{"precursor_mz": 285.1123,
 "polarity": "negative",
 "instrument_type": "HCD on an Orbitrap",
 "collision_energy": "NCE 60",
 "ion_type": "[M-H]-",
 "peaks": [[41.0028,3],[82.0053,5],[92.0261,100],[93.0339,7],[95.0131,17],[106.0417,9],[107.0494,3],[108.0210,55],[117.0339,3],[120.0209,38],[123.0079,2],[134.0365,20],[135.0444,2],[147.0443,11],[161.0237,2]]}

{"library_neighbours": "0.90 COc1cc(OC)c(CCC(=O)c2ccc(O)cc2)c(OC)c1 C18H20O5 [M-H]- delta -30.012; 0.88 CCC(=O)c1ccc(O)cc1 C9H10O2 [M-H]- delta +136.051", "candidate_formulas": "C12H19ClN4O2 (-0.3 ppm), C12H18F4O3 (+1.3 ppm), C7H16F2N6O4 (-1.9 ppm), C17H18O4 (-3.3 ppm), C9H20ClFN4O3 (-4.3 ppm); 15 CHNOPSFCl formulas within 5 ppm", "formula": "C17H18O4", "fragments": "134.0365 C8H6O2-; 120.0209 C7H4O2-; 92.0261 C6H4O-", "class": "Phenylpropanoids and polyketides > Linear 1,3-diarylpropanoids", "groups": "ketone, phenol, methoxy, benzene ring", "name": "Cochinchinenin A", "smiles": "COc1cccc(OC)c1CCC(=O)c1ccc(O)cc1"}
